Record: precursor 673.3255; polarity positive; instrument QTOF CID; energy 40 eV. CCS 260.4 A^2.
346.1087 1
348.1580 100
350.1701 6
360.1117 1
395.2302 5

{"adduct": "[2M+Na]+", "formula": "C20H23NO3", "fragments": "348.1580 C20H23NNaO3+"}
